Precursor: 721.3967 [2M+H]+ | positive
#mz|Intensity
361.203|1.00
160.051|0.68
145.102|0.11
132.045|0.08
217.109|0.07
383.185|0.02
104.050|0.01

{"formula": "C22H24N4O", "fragments": "361.203 C22H25N4O+, 160.051 C8H6N3O+, 145.102 C11H13+", "groups": "amide; benzene ring", "smiles": "Cc1ccccc1C1CC(N(C(=O)c2ccc3c(c2)nnn3C)C2CC2)C1", "instrument": "Bruker timsTOF Pro 2", "collision_energy": "stepped 20/40/60 eV", "ccs": "271.3"}
